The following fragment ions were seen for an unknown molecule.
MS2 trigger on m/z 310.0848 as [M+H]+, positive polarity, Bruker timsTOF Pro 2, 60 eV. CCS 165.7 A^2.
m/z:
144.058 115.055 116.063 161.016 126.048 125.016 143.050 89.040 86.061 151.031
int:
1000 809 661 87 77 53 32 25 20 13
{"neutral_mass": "309.0768", "precursor_ion": "C15H17ClNO4+", "fragments": "161.016 C10H6Cl+; 143.050 C10H7O+; 126.048 C10H6+; 125.016 C7H6Cl+; 116.063 C9H8+; 115.055 C9H7+", "diagnostic_ions": "125.016 = chlorobenzyl", "formula": "C15H16ClNO4", "rdbe": "8", "groups": "carboxylic acid, amide, benzene ring, morpholine, aryl chloride", "smiles": "O=C(O)C1CN(C(=O)C2CC2c2ccccc2Cl)CCO1"}
